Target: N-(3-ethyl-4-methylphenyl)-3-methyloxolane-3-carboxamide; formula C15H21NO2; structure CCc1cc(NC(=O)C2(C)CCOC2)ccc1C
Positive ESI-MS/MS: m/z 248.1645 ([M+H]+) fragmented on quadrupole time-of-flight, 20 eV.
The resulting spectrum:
Intense (above 30% of base peak):
85.066 [C5H9O+], 248.165 [C15H22NO2+]
Moderate (5-30%):
230.155 [C15H20NO+], 113.060 [C6H9O2+]
Faint (below 5%):
148.112 [C10H14N+], 146.098 [C10H12N+]
CCS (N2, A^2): 162.5
